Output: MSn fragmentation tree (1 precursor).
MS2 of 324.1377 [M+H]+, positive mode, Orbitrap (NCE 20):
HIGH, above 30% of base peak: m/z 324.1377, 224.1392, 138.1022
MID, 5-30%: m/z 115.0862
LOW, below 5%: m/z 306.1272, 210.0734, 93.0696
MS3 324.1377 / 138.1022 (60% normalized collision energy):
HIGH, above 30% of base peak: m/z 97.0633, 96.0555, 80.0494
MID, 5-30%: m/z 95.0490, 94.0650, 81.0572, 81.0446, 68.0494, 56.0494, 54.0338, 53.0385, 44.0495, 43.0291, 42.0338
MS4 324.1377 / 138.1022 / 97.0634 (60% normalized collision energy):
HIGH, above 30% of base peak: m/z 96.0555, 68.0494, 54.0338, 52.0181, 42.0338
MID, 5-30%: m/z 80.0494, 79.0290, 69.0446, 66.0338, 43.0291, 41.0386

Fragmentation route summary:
C15H22N3O3S+, minus C8H10O3S gives C7H12N3+, minus C3H5 gives C4H7N3+
1. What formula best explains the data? C15H21N3O3S
2. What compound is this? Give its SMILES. C1CC2(CCS1(=O)=O)CC2C(=O)Nc1n[nH]c(C2CC2)c1C
